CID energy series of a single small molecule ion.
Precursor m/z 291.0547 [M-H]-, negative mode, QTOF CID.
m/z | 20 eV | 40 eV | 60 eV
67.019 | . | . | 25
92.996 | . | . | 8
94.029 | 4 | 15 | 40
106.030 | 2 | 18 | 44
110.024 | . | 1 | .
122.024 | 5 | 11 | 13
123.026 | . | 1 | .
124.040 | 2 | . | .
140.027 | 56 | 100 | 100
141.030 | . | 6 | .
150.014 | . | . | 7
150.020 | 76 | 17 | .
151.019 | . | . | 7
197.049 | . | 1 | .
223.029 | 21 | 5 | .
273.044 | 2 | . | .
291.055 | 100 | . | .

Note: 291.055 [C14H12ClN2O3-] is the top peak at low CE, replaced by 140.027 [C7H7ClN-] once the energy is high.
Q: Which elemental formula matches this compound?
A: C14H13ClN2O3
Q: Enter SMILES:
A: Cc1cc(Cl)ccc1NC(=O)CNC(=O)c1ccoc1
